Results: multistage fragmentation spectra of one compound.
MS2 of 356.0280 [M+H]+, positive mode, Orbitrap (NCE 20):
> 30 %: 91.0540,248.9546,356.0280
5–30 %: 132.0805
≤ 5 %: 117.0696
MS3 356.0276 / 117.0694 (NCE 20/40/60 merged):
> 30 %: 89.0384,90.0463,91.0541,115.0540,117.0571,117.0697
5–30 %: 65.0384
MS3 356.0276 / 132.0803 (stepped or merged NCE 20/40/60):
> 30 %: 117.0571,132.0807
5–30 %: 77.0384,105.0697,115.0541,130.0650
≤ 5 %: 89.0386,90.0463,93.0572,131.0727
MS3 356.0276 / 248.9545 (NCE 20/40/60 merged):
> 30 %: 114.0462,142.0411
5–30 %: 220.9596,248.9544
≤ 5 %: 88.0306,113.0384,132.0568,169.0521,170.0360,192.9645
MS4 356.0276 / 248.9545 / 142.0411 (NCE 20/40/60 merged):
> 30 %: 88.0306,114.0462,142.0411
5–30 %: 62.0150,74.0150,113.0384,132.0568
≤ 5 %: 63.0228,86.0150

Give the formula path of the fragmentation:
C18H15BrNO2+, minus C9H6BrNO2 gives C9H9+
C18H15BrNO2+, minus C9H5BrO2 gives C9H10N+
C18H15BrNO2+, minus C7H9N gives C11H6BrO2+, minus CBrO gives C10H6O+
Best-fit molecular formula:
C18H14BrNO2
Structure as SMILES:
O=C(NCc1ccccc1)C1=Cc2cc(Br)ccc2OC=C1
